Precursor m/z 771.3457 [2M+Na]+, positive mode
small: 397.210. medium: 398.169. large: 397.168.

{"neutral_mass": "374.1776", "formula": "C19H26N4O2S", "instrument": "Bruker timsTOF Pro 2", "collision_energy": "40 eV", "ccs": "283.7"}
